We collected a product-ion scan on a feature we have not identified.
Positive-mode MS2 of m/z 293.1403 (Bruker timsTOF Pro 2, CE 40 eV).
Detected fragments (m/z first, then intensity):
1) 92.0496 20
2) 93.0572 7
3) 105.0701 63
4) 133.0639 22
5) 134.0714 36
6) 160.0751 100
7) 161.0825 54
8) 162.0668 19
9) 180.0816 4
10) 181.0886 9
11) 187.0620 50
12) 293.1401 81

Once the [M+H]+ adduct is accounted for, M = 293.1403 - 1.0073 = 292.1330 Da.
My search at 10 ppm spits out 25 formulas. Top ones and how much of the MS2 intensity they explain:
C14H17FN4O2 -1.8 ppm, 99%
C17H16N4O +2.1 ppm, 100%
C10H13FN10 +7.4 ppm, 82%
C14H20N4OS -9.4 ppm, 99%
Preferred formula C17H16N4O -- +2.1 ppm, RDBE 12, strongest fragment support.
Top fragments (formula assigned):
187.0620 C9H7N4O+, loss of C8H10
181.0886 C13H11N+, loss of C4H6N3O
180.0816 C13H10N+, loss of C4H7N3O
161.0825 C8H9N4+, loss of C9H8O
133.0639 C9H9O+, loss of C8H8N4
105.0701 C8H9+, loss of C9H8N4O
93.0572 C6H7N+, loss of C11H10N3O
92.0496 C6H6N+, loss of C11H11N3O
Structural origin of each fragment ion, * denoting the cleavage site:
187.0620 *C(=O)Nc1cccc(-n2cnnc2)c1
161.0825 *Nc1cccc(-n2cnnc2)c1
133.0639 *C(=O)Cc1ccccc1C
105.0701 *Cc1ccccc1C
In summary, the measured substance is N(C(=O)Cc1ccccc1C)c1cccc(-n2cnnc2)c1, of composition C17H16N4O.
